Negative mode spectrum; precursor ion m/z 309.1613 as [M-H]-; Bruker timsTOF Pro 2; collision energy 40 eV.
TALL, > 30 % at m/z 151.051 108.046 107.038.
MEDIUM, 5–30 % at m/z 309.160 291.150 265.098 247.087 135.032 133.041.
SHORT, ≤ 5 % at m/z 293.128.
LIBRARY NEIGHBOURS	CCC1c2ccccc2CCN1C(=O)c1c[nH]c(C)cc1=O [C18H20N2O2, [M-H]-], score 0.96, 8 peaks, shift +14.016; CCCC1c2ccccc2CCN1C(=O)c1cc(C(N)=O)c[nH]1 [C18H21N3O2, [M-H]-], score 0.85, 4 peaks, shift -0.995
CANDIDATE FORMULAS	C19H22N2O2 (+1.4 ppm), C9H23FN8OS (-4.4 ppm), C11H27ClN6S (-6.7 ppm), C17H21F3N2 (+9.3 ppm); 25 CHNOPSFCl formulas within 10 ppm
FORMULA	C19H22N2O2
PRECURSOR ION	C19H21N2O2-
SMILES	CCCC1c2ccccc2CCN1C(=O)c1c[nH]c(C)cc1=O
